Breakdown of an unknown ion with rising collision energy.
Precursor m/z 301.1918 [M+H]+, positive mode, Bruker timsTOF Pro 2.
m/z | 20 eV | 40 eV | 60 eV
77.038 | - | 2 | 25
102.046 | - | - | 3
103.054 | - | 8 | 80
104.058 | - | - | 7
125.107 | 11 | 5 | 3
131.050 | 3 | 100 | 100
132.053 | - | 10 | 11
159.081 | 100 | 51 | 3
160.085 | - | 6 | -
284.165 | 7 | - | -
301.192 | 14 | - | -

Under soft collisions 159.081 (C11H11O+) leads; under hard collisions 131.050 (C9H7O+) leads.
Give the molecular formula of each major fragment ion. 159.081 C11H11O+; 131.050 C9H7O+; 125.107 C7H13N2+; 103.054 C8H7+; 77.038 C6H5+. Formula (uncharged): C18H24N2O2. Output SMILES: NC(=O)C1CCCC(NC(=O)c2ccc(C3CCC3)cc2)C1.
